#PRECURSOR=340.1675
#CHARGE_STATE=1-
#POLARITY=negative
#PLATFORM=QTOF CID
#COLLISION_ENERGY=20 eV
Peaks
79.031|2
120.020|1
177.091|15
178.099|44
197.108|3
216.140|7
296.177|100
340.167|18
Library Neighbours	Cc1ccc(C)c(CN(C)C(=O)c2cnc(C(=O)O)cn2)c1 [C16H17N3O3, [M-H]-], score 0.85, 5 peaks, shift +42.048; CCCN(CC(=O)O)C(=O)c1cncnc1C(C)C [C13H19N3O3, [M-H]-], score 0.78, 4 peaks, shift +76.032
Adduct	[M-H]-
Formula	C19H23N3O3
Fragments	296.177 C18H22N3O-, 216.140 C14H18NO-, 178.099 C9H12N3O-
Rdbe	10
Smiles	Cc1cccc(C)c1CN(CC(C)C)C(=O)c1cnc(C(=O)O)cn1
